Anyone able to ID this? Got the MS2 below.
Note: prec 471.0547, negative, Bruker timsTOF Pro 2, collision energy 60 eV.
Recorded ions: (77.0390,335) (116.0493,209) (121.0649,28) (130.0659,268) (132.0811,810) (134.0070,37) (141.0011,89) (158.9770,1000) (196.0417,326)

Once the [M+HCOO]- adduct is accounted for, M = 471.0547 - 44.9982 = 426.0565 Da.
Taking C19H20Cl2N2O3S from the 323 candidates at 10 ppm (-1.6 ppm error, RDBE 10).
Sub-formulas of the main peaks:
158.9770 C7H5Cl2-, loss of C13H16N2O5S
141.0011 C6H5O2S-, loss of C14H16Cl2N2O3
134.0070 C7H4NS-, loss of C13H17Cl2NO5
132.0811 C9H10N-, loss of C11H11Cl2NO5S
130.0659 C9H8N-, loss of C11H13Cl2NO5S
116.0493 C8H6N-, loss of C12H15Cl2NO5S
77.0390 C6H5-, loss of C14H16Cl2N2O5S
Structure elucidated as c1ccc2c(c1)S(=O)(=O)CCN(C(=O)NC(C)Cc1c(Cl)cccc1Cl)C2; its formula is C19H20Cl2N2O3S.
